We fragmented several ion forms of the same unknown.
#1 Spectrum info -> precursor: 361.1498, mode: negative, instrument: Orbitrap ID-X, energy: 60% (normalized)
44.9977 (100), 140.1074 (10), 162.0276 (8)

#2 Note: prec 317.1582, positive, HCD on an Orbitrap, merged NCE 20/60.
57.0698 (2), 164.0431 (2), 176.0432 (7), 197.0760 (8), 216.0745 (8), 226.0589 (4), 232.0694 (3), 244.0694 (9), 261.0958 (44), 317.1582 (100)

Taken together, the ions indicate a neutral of 316.1516 from 361.1498 as [M+HCOO]-, 316.1509 from 317.1582 as [M+H]+.
{"formula": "C14H19F3N4O", "smiles": "CC(C)(C)NC(=O)C1CCN(c2cc(C(F)(F)F)ncn2)C1", "name": "N-tert-butyl-1-[6-(trifluoromethyl)pyrimidin-4-yl]pyrrolidine-3-carboxamide"}
